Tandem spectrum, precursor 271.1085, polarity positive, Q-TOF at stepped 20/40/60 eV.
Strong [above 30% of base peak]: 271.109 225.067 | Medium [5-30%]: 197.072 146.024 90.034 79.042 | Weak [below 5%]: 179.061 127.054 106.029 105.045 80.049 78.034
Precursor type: [M+H]+
Which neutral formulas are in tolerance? C15H14N2O3 (+2.9 ppm), C7H18N4O5S (+5.3 ppm), C10H23ClN2S2 (+7.8 ppm); 28 CHNOPSFCl formulas within 10 ppm
Assigned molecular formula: C15H14N2O3
What's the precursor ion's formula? C15H15N2O3+
Write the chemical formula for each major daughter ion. 225.067 C13H9N2O2+; 197.072 C12H9N2O+; 146.024 C8H4NO2+; 106.029 C6H4NO+; 90.034 C6H4N+; 80.049 C5H6N+; 79.042 C5H5N+; 78.034 C5H4N+
In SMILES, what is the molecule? c1ccc(C(=O)OCC)c(NC(=O)c2ccncc2)c1
